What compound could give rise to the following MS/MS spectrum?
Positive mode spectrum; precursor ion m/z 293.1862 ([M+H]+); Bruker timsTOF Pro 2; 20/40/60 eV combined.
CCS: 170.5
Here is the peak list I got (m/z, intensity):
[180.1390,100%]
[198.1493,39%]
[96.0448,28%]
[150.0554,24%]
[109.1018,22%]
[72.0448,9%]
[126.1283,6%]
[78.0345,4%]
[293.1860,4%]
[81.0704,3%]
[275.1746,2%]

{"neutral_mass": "292.1787", "formula": "C16H24N2O3", "smiles": "CC1(C)CCCC1(CO)NC(=O)CCn1ccccc1=O"}
